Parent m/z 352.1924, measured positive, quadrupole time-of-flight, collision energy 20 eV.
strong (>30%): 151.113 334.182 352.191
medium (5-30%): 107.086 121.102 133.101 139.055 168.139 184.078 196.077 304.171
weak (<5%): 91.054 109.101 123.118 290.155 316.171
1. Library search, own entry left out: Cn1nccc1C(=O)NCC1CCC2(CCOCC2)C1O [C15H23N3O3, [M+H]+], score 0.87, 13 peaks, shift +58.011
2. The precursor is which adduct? [M+H]+
3. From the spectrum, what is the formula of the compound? C19H26FNO4
4. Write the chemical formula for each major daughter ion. 334.182 C19H25FNO3+, 184.078 C9H11FNO2+, 133.101 C10H13+, 121.102 C9H13+, 107.086 C8H11+
5. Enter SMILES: O1CCC2(CC1)CCC(CNC(=O)C(C)Oc1cccc(F)c1)C2O
